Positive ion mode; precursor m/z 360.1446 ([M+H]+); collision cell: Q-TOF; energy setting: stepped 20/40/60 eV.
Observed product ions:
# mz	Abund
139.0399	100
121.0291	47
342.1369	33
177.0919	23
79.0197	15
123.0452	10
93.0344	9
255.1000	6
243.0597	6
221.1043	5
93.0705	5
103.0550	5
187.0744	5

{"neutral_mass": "359.1369", "neutral_losses": "H2O (water) to 342.1369", "formula": "C19H21NO6", "rdbe": "10", "groups": "carboxylic acid; amide; benzene ring; furan", "smiles": "CCOc1cccc2c1OCC(C(=O)NCc1cc(C(=O)O)c(C)o1)C2"}
